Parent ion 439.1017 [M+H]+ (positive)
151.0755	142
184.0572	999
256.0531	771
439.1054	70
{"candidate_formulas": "C24H17ClF2N2O2 (-0.5 ppm), C18H12F2N10S (+2.1 ppm), C17H17ClF2N8S (-2.1 ppm); 161 CHNOPSFCl formulas within 5 ppm", "formula": "C24H17ClF2N2O2", "precursor_ion": "C24H18ClF2N2O2+", "fragments": "184.0572 C9H8F2NO+", "smiles": "Cc1cc(C23c4ccccc4C(=O)N2CCN3C(=O)c2ccc(F)c(F)c2)ccc1Cl", "name": "(R)-VU 6008667", "instrument": "Orbitrap ID-X", "collision_energy": "NCE 20"}
